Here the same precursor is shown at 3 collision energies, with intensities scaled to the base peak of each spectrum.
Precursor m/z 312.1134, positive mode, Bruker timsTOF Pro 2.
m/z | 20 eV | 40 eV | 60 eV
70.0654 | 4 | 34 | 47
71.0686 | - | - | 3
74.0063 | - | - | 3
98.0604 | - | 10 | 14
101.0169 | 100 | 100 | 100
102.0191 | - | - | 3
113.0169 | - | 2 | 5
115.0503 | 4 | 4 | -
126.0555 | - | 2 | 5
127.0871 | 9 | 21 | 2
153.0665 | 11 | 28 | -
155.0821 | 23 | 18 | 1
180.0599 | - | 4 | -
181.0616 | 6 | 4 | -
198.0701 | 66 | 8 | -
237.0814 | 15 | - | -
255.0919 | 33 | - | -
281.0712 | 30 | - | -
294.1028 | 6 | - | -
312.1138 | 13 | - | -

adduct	[M+H]+
formula	C12H17N5O3S
smiles	CNC(=O)NCC(=O)N1CCCC1C(=O)Nc1nccs1
name	1-{2-[(methylcarbamoyl)amino]acetyl}-N-(1,3-thiazol-2-yl)pyrrolidine-2-carboxamide
